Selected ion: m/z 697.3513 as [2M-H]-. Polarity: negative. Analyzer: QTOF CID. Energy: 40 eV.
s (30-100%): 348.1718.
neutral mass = 349.1790
formula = C21H23N3O2
